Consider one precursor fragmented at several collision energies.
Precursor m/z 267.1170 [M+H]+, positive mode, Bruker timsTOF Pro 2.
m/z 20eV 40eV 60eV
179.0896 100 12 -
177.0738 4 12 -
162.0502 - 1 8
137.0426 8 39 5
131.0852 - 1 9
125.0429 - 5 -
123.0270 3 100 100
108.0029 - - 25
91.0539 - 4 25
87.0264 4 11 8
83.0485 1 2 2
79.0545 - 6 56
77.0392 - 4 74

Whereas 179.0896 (C11H15S+) is the most intense fragment under gentle conditions, 123.0270 (C7H7S+) prevails under harsh ones.
Question: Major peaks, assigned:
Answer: 179.0896 C11H15S+, 177.0738 C11H13S+, 137.0426 C8H9S+, 123.0270 C7H7S+, 108.0029 C6H4S+, 91.0539 C7H7+, 87.0264 C4H7S+, 79.0545 C6H7+
Question: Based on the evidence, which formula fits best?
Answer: C13H18N2O2S
Question: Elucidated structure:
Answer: Cc1ccc(SC(C(=O)NC(N)=O)C(C)C)cc1
